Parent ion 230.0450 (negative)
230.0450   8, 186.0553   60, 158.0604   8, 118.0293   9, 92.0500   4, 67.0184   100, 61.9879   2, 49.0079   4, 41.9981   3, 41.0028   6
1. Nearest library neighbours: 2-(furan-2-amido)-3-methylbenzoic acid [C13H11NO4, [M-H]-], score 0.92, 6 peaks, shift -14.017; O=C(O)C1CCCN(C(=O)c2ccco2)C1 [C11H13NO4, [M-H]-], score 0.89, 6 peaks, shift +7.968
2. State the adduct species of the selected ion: [M-H]-
3. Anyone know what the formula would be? C12H9NO4
4. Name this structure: 2-(furan-2-amido)benzoic acid
5. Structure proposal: c1ccoc1C(=O)Nc1ccccc1C(=O)O
6. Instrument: Orbitrap ID-X
7. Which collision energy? 30% (normalized)
